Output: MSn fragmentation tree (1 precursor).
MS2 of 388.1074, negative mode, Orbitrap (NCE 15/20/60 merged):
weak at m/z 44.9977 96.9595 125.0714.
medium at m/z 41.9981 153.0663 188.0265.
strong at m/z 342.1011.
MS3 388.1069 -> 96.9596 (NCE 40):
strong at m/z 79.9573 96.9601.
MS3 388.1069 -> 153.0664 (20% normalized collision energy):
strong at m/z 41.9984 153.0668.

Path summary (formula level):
C19H19ClN3O4- -(C12H10ClNO2)-> C7H9N2O2-
{"adduct": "[M+HCOO]-", "formula": "C18H18ClN3O2", "smiles": "O=C(CNC(=O)c1cncc(-c2ccc(Cl)cc2)c1)NCC1CC1", "name": "2-{[5-(4-chlorophenyl)pyridin-3-yl]formamido}-N-(cyclopropylmethyl)acetamide"}
